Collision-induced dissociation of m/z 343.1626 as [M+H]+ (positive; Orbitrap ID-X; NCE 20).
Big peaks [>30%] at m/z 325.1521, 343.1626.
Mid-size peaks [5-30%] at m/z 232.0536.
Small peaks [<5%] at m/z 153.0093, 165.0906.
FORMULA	C17H21F3N2O2
FRAGMENTS	325.1521 C17H20F3N2O+
NEUTRAL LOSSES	H2O (water) to 325.1521
RDBE	7
SMILES	CC1(O)CCCN(C2CCN(c3ccccc3C(F)(F)F)C2=O)C1
